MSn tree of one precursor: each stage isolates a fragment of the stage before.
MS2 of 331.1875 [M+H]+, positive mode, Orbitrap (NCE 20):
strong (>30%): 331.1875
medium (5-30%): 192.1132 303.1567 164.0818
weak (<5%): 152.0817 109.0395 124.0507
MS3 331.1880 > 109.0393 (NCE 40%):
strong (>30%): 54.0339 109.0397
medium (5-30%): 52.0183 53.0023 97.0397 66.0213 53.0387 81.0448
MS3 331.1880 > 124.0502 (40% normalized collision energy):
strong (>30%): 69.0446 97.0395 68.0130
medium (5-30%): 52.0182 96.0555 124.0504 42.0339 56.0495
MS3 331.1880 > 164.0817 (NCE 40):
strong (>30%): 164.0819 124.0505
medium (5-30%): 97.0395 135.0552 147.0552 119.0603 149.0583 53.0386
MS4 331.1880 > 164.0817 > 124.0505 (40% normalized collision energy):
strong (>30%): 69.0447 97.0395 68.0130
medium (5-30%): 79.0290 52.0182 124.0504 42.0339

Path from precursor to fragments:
C16H23N6O2+ -(C11H18N4O)-> C5H5N2O+
C16H23N6O2+ -(C11H17N3O)-> C5H6N3O+
C16H23N6O2+ -(C8H13N3O)-> C8H10N3O+ -(C3H4)-> C5H6N3O+
What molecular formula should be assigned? C16H22N6O2
What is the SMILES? CCOc1nccnc1N1CCC(N(C)C(=O)c2ccnn2C)C1
Name: N~5~-[1-(3-ETHOXY-2-PYRAZINYL)TETRAHYDRO-1H-PYRROL-3-YL]-N~5~,1-DIMETHYL-1H-PYRAZOLE-5-CARBOXAMIDE
